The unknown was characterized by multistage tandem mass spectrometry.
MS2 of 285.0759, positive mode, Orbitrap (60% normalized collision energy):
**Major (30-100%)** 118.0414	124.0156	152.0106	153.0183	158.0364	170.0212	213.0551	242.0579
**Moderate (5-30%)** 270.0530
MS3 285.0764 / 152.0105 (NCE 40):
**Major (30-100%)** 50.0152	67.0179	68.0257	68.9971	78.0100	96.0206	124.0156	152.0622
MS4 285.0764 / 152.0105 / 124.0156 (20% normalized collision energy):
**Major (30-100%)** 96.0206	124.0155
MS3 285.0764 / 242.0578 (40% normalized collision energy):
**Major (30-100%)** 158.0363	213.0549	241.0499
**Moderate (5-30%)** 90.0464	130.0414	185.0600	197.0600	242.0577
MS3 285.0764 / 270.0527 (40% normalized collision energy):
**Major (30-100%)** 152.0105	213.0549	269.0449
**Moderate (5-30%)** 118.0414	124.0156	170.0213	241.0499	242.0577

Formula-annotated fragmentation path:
C16H13O5+, minus C2H3O gives C14H10O4+
C16H13O5+, minus CH3 gives C15H10O5+
adduct	[M+H]+
formula	C16H12O5
class	Phenylpropanoids and polyketides > Isoflavonoids > O-methylated isoflavonoids
np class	Shikimates and Phenylpropanoids; Isoflavonoids; Isoflavones
name	biochanin A
smiles	c1(OC)ccc(-c2coc3cc(O)cc(O)c3c2=O)cc1
main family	Fabaceae
